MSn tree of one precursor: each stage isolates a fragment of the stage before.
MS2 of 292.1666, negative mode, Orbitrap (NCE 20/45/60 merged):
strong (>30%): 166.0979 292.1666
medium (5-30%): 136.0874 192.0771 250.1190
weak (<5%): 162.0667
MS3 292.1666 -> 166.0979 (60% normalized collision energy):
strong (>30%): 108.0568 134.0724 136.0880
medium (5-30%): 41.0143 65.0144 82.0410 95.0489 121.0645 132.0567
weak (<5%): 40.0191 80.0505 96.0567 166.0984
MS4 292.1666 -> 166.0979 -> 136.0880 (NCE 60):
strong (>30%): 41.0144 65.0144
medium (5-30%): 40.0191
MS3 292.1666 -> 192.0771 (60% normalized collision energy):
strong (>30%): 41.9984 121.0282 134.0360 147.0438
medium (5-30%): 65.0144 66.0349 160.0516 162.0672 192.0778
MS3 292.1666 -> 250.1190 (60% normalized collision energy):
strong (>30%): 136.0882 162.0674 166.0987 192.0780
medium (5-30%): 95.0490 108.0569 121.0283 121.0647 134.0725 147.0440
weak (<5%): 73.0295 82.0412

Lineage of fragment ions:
C15H22N3O3- -(C7H10O2)-> C8H12N3O- -(CH2O)-> C7H10N3-
C15H22N3O3- -(C6H12O)-> C9H10N3O2-
C15H22N3O3- -(C3H6)-> C12H16N3O3-
PRECURSOR_TYPE:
[M-H]-
Give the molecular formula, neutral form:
C15H23N3O3
Candidate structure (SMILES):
[nH]1nc(NC(=O)C2OC(C)CC2C)cc1C1CCCOC1
